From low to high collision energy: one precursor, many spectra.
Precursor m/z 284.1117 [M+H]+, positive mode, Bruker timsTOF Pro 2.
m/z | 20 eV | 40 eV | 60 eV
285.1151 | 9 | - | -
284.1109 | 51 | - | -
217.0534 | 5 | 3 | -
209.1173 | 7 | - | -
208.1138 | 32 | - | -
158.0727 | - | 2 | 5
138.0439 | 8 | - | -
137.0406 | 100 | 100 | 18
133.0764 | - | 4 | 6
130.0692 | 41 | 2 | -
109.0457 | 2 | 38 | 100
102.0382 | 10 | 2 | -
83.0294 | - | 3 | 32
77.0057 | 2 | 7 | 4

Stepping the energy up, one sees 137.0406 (C8H6FO+) lose its lead to 109.0457 (C7H6F+).
Fragments	208.1138 C12H15FNO+, 137.0406 C8H6FO+, 130.0692 C6H12NS+, 109.0457 C7H6F+
Formula	C14H18FNO2S
Smiles	Cc1cc(C(=O)N2CCS(=O)C(C)(C)C2)ccc1F
